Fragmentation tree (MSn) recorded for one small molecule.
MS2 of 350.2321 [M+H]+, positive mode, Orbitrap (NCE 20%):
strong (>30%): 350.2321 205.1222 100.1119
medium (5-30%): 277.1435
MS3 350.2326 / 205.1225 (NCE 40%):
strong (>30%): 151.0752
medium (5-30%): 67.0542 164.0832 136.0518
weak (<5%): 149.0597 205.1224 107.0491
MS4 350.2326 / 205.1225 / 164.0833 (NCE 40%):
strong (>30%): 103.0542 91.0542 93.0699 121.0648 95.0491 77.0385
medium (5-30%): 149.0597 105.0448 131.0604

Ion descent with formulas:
C20H32NO4+, minus C7H15NO2 gives C13H17O2+, minus C3H5 gives C10H12O2+
- Composition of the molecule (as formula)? C20H31NO4
- Elucidated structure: CCN(CC)CCOC(=O)C1(c2ccc(OC)c(OC)c2)CCCC1
